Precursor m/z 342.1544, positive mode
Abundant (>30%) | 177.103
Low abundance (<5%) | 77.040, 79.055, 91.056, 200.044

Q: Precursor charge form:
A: [M+H]+
Q: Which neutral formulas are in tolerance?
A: C12H28ClN5S2 (-1.0 ppm), C15H18F3N5O (+2.3 ppm), C11H25FN5O2PS (+6.0 ppm), C12H22F3N5OS (-7.6 ppm); 42 CHNOPSFCl formulas within 10 ppm
Q: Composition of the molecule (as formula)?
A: C15H18F3N5O
Q: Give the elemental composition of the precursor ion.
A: C15H19F3N5O+
Q: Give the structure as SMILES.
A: O=C(Nc1ccn(CC(F)(F)F)n1)c1cc(C2CCCCC2)n[nH]1
Q: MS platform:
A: Bruker timsTOF Pro 2
Q: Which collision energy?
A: 60 eV
Q: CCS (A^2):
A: 182.5
